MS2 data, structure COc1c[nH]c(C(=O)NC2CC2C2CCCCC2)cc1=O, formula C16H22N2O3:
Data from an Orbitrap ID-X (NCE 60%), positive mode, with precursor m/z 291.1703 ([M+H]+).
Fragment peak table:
[55.0540, 2]; [57.0333, 5]
[67.0539, 9]; [75.0438, 2]
[79.0538, 3]; [81.0695, 11]
[101.0591, 3]; [136.0752, 2]
[142.0496, 100]; [146.0958, 5]
